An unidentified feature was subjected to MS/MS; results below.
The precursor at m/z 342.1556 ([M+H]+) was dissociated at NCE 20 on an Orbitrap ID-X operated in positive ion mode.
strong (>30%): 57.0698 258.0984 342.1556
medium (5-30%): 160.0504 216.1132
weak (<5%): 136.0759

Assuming [M+H]+, what neutral mass results? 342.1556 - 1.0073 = 341.1483 Da.
Formula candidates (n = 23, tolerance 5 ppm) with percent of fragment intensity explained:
C12H20ClN9O +1.1 ppm, 100%
C17H19N5O3 -1.4 ppm, 100%
C11H20N9O2P +1.7 ppm, 100%
C12H28ClN5S2 +2.5 ppm, 100%
C11H25Cl2N7O -4.2 ppm, 95%
Fragment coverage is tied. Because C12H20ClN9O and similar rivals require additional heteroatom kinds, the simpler C17H19N5O3 is chosen (-1.4 ppm; RDBE 11).
Consistent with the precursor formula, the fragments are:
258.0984 C12H12N5O2+, loss of C5H8O
216.1132 C12H14N3O+, loss of C5H6N2O2
160.0504 C8H6N3O+, loss of C9H14N2O2
57.0698 C4H9+, loss of C13H11N5O3; butyl cation
Portions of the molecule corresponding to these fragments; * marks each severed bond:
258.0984 *Nc1cc(-c2ccco2)nn1-c1nc(=O)cc(C)[nH]1
57.0698 *C(C)(C)C
Result: N-(3-(furan-2-yl)-1-(4-methyl-6-oxo-1,6-dihydropyrimidin-2-yl)-1H-pyrazol-5-yl)pivalamide | C17H19N5O3 | Cc1cc(=O)nc(-n2nc(-c3ccco3)cc2NC(=O)C(C)(C)C)[nH]1
